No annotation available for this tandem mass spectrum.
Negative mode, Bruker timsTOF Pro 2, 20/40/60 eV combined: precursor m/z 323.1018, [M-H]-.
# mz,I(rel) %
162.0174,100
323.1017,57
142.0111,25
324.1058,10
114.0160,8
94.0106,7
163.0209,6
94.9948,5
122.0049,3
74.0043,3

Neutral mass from [M-H]-: 323.1018 + 1.0073 = 324.1091 Da.
Mass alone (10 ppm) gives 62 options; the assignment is C16H15F3N2O2, error +1.6 ppm, RDBE 9.
Identify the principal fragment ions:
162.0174 C6H3F3NO-, loss of C10H11NO
142.0111 C6H2F2NO-, loss of C10H12FNO
114.0160 C5H2F2N-, loss of C11H12FNO2
These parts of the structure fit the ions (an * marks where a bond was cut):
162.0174 *c1ccc(C(F)(F)F)c(=O)[nH]1
It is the C16H15F3N2O2 compound drawn as CCc1ccccc1CNC(=O)c1ccc(C(F)(F)F)c(=O)[nH]1.
